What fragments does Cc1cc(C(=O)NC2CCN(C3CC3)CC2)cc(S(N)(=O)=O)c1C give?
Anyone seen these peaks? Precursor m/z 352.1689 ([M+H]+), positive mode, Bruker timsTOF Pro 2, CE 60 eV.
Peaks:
212.0384:46 195.0117:48 167.0163:39 166.0089:100 149.0060:63 139.0217:19 138.0139:17 137.0600:10 136.0763:36 131.0498:46 124.1122:34 119.0497:39 109.0648:10 108.0808:10 103.0547:77 96.0812:17 91.0551:26 82.0659:8 81.0703:8 77.0391:24
CCS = 190.5
